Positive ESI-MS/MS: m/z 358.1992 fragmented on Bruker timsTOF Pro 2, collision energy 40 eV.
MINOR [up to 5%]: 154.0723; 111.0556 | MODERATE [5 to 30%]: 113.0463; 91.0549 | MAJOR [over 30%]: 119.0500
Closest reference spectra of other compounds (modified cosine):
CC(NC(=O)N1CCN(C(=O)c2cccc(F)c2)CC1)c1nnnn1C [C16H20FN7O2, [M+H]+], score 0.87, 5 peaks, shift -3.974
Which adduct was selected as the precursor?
[M+H]+
Formula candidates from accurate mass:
C17H23N7O2 (+1.7 ppm), C14H27ClF3N5 (+3.4 ppm), C12H29FN5O4P (-6.1 ppm), C10H28FN9S2 (+7.3 ppm); 43 CHNOPSFCl formulas within 10 ppm
Predicted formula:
C17H23N7O2
Identify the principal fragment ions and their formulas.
154.0723 C5H8N5O+, 119.0500 C8H7O+, 111.0556 C5H7N2O+, 91.0549 C7H7+
Annotation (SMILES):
Cc1ccc(C(=O)N2CCN(C(=O)NC(C)c3nnnn3C)CC2)cc1
